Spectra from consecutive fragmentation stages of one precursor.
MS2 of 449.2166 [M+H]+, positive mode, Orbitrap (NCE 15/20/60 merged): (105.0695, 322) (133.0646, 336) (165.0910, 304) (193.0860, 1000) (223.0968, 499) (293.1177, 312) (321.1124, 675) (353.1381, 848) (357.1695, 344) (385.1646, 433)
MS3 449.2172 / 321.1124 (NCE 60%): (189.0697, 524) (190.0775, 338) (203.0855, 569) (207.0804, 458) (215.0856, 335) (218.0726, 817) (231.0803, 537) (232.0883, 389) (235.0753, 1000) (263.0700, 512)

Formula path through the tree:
C24H33O8+, minus C4H16O4 gives C20H17O4+
1. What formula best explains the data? C24H32O8
2. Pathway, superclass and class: Shikimates and Phenylpropanoids / Lignans / Neolignans
3. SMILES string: C=CCC12C=C(OC)C(=O)C(OC)(OC)C1C1C(C=CC)=CC2(OC)C(=O)C1(OC)OC
4. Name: Isoasatone A
